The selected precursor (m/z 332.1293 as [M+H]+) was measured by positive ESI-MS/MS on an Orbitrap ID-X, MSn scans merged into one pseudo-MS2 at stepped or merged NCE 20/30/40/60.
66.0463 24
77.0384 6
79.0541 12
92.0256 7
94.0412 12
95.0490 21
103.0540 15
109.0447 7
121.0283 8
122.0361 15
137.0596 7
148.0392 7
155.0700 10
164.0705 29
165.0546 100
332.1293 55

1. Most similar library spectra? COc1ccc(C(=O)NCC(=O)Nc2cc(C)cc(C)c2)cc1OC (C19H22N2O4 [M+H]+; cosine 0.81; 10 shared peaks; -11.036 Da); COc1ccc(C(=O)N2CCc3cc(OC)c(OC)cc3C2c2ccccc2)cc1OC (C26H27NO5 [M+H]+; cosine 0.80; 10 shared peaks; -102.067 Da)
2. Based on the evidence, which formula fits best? C18H18FNO4
3. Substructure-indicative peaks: 109.0447 = fluorobenzyl
4. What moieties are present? amide; methoxy; benzene ring; aryl fluoride
5. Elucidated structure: C1(NC(=O)c2ccc(OC)c(OC)c2)(c2ccccc2F)COC1
